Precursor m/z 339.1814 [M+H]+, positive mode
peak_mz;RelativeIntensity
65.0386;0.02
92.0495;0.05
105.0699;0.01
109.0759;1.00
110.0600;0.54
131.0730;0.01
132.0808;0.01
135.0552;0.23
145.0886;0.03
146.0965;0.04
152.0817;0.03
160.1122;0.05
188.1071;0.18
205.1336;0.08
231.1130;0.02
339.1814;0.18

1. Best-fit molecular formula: C19H22N4O2
2. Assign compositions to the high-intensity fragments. 205.1336 C12H17N2O+, 188.1071 C12H14NO+, 160.1122 C11H14N+, 135.0552 C7H7N2O+, 109.0759 C6H9N2+
3. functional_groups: lactam, urea, benzene ring, pyridine
4. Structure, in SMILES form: Cc1ccc(N2CC(NC(=O)NCc3ccccn3)CC2=O)cc1C
5. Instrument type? Orbitrap ID-X
6. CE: NCE 15/20/30/60 merged
